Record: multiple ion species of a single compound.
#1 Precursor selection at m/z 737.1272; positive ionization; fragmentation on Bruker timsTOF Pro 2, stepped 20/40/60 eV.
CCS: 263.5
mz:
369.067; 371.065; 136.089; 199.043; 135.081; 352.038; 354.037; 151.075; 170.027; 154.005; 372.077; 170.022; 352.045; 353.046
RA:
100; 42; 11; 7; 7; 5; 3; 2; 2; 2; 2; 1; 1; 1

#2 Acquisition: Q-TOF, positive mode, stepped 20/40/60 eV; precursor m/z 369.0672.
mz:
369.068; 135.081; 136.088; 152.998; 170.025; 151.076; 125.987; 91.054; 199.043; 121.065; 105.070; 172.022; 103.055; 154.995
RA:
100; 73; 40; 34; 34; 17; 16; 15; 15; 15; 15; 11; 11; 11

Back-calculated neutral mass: 368.0600 from 737.1272 as [2M+H]+, 368.0599 from 369.0672 as [M+H]+.
Q: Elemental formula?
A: C16H17ClN2O4S
Q: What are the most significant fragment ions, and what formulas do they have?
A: from the [2M+H]+ precursor, 369.067 C16H18ClN2O4S+, 199.043 C9H11O3S+, 135.081 C9H11O+
Q: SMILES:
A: COc1cc(C)c(S(=O)(=O)Nc2ccc(C(N)=O)c(Cl)c2)cc1C
